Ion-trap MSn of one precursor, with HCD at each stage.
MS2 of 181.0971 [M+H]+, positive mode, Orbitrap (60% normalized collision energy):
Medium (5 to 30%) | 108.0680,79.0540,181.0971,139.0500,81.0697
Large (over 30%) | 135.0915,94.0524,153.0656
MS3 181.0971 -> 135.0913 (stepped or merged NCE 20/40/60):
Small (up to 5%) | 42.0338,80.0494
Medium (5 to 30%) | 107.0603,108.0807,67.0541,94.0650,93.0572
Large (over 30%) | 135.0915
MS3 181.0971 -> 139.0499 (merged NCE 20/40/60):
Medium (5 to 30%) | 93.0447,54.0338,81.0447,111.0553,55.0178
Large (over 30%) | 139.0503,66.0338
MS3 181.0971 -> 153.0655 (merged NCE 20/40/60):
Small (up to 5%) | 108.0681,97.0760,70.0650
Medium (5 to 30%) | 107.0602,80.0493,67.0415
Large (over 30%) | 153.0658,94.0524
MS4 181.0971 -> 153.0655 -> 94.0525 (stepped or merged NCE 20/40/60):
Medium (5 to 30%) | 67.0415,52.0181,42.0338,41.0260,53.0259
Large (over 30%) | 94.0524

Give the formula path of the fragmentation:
C9H13N2O2+ -(CH2O2)-> C8H11N2+
C9H13N2O2+ -(C3H6)-> C6H7N2O2+
C9H13N2O2+ -(C2H4)-> C7H9N2O2+ -(C2H3O2)-> C5H6N2+
Which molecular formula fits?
C9H12N2O2
Any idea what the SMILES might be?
C1CCc2c([nH]c[n+]2CC(=O)[O-])C1
